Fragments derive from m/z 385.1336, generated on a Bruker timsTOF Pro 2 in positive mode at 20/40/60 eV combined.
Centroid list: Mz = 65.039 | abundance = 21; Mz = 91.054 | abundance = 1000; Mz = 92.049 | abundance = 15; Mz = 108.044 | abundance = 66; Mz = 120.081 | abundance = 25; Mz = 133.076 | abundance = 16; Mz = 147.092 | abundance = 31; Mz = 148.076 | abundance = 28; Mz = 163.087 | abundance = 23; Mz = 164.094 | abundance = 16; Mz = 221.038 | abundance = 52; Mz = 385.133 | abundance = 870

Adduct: [M+H]+
Precursor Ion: C19H21N4O3S+
Fragments: 221.038 C10H9N2O2S+, 147.092 C9H11N2+, 108.044 C6H6NO+, 91.054 C7H7+
Diagnostic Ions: 91.054 = benzyl/tropylium
Formula: C19H20N4O3S
Rdbe: 12
Smiles: O=S(=O)(NC1CCOC1c1cccnc1)c1cnn(Cc2ccccc2)c1
